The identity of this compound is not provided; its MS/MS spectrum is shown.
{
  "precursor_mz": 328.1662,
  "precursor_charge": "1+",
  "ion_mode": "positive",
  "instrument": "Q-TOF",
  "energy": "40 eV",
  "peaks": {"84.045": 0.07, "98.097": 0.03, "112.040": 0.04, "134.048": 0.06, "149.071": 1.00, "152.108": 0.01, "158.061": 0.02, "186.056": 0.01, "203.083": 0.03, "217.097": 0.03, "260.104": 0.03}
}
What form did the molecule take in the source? [M+H]+. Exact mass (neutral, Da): 327.1583. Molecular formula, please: C18H21N3O3. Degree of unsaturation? 10. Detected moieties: amide; lactam; benzene ring. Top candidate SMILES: CN(C(=O)C1CC(=O)N(C2CCCC2)C1)c1nc2ccccc2o1.
